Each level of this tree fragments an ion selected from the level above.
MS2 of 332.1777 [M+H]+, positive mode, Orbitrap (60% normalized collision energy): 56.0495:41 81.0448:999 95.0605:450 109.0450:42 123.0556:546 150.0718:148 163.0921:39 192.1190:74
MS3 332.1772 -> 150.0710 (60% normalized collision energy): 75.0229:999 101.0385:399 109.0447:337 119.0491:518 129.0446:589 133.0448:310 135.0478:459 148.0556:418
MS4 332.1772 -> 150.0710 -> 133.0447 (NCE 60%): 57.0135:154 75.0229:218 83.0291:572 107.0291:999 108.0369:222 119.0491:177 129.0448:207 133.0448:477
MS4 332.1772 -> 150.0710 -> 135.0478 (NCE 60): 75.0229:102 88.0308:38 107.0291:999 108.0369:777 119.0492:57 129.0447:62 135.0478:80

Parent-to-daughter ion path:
C18H23FN3O2+ -(C9H14N2O2)-> C9H9FN+ -(H3N)-> C9H6F+
C18H23FN3O2+ -(C9H14N2O2)-> C9H9FN+ -(CH3)-> C8H6FN+
formula: C18H22FN3O2
smiles: O=C(CCc1cnc[nH]1)N1CCC(O)(Cc2ccccc2F)CC1
